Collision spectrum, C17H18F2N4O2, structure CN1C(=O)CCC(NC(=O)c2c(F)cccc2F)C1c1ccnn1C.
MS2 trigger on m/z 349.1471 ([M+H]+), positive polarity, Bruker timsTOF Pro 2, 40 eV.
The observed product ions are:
[95.060(3) (C5H7N2+); 96.068(5) (C5H8N2+); 113.020(3) (C6H3F2+); 141.015(100) (C7H3F2O+); 151.087(2) (C8H11N2O+); 164.119(7); 191.130(2) (C10H15N4+); 192.114(7) (C10H14N3O+); 272.100(3) (C15H12F2N3+); 290.110(2) (C15H14F2N3O+)]
